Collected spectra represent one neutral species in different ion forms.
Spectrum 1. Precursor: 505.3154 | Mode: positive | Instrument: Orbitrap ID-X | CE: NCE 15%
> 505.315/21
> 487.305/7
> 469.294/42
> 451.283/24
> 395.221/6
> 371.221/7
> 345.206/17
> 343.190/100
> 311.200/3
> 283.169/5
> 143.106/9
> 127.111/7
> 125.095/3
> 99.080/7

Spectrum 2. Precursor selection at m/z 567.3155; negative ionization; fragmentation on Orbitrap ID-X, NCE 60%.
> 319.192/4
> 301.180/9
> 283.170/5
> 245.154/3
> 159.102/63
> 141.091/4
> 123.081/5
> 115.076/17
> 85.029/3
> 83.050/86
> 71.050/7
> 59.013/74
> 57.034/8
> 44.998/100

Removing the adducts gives 522.3187 from 505.3154 as [M+H-H2O]+; 522.3173 from 567.3155 as [M+HCOO]-.
Formula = C29H46O8
Fragments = from the [M+HCOO]- precursor, 159.102 C8H15O3-; 115.076 C6H11O2-; 83.050 C5H7O-; 59.013 C2H3O2-; 44.998 CHO2-
Np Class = Terpenoids > Steroids
Smiles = CC(=O)OC1CC2(C)C(CC1O)C(=O)C=C1C2CCC2(C)C(C(C)(O)C(O)CCC(C)(C)O)CCC12O
Name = 2-O-Acetyl-20-hydroxyecdysone
Main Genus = Rhaponticum
